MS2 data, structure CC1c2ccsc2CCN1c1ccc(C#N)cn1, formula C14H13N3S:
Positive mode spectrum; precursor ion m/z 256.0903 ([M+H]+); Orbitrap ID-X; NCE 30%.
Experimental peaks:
97.0103 (2, C5H5S+), 103.0538 (3), 111.0259 (46, C6H7S+), 120.0553 (3, C6H6N3+), 125.0416 (10, C7H9S+), 132.0553 (100, C7H6N3+), 137.0417 (91, C8H9S+), 256.0904 (5, C14H14N3S+)
